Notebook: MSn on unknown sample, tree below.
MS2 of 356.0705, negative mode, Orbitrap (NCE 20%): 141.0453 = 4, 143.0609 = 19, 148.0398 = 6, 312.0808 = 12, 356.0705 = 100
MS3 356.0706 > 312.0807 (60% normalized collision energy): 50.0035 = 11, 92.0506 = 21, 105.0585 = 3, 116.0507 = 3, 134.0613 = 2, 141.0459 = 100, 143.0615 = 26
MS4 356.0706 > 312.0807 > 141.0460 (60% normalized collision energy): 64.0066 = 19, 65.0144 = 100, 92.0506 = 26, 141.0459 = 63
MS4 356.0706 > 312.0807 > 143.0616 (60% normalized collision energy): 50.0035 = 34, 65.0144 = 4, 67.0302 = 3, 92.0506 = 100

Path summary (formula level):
C17H14N3O4S- -(CO2)-> C16H14N3O2S- -(C7H9NO2S)-> C9H5N2-
C17H14N3O4S- -(CO2)-> C16H14N3O2S- -(C7H7NO2S)-> C9H7N2-
adduct: [M-H]-
formula: C17H15N3O4S
smiles: Cc1cc(NS(=O)(=O)c2cnn(-c3ccccc3)c2)cc(C(=O)O)c1
